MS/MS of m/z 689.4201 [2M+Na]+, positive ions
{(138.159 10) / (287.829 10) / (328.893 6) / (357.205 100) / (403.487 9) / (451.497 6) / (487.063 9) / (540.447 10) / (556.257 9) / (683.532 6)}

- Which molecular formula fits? C17H27N5O2
- Unsaturation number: 7
- Instrument: Bruker timsTOF Pro 2
- CE: 40 eV
- Collision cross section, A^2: 239.0
